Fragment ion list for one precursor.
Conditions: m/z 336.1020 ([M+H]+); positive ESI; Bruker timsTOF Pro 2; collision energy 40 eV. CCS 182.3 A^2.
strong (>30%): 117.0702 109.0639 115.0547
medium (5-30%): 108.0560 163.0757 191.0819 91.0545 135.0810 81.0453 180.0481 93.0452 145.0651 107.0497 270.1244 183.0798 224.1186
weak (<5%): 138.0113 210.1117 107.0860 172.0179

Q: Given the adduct [M+H]+, what is the neutral mass? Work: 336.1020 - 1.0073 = 335.0947 Da.
Candidates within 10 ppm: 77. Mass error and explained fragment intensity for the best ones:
C12H18FN3O5S -1.2 ppm, 100%
C15H17N3O4S +2.2 ppm, 99%
C10H18ClN7O2S +4.8 ppm, 100%
Spectrum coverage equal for C15H17N3O4S and C12H18FN3O5S. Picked C15H17N3O4S, +2.2 ppm, RDBE 9.
The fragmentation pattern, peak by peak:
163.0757 C10H11O2+, loss of C5H7N3O2S
135.0810 C9H11O+, loss of C6H7N3O3S
117.0702 C9H9+, loss of C6H9N3O4S
115.0547 C9H7+, loss of C6H11N3O4S
108.0560 C5H6N3+, loss of C10H12O4S
Substructure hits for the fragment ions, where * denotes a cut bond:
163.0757 *c1ccc(C(C)(C)C(=O)O)cc1
117.0702 *c1ccc(C(*)(C)C)cc1
115.0547 *c1ccc(C(*)(C)C)cc1
108.0560 *NCc1ncccn1
Confirmed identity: 2-methyl-2-(4-{[(pyrimidin-2-yl)methyl]sulfamoyl}phenyl)propanoic acid, C15H17N3O4S, CC(C)(C(=O)O)c1ccc(S(=O)(=O)NCc2ncccn2)cc1
